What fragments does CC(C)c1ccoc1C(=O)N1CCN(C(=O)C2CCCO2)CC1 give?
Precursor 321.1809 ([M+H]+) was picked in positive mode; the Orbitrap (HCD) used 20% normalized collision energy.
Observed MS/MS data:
71.0490;33% | 113.0707;6% | 137.0595;100% | 167.1179;3% | 183.1127;5% | 211.1077;15% | 223.1441;77% | 229.1183;16% | 321.1806;63%.
